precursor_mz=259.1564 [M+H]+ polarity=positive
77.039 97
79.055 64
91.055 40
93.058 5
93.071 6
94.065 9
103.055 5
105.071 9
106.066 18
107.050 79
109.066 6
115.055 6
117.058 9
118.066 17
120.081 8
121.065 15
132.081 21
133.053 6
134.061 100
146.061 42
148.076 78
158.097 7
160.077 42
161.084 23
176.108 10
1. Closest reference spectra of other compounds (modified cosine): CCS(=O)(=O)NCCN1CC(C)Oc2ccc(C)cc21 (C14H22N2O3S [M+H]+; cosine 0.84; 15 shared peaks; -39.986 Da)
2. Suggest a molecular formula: C14H18N4O
3. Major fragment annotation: 148.076 C9H10NO+, 134.061 C8H8NO+, 107.050 C7H7O+, 79.055 C6H7+, 77.039 C6H5+
4. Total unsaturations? 8
5. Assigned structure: n1ncc(CN2CC(C)Oc3cc(C)ccc32)n1C
6. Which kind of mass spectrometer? Bruker timsTOF Pro 2
7. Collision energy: 60 eV
8. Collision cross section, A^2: 163.3
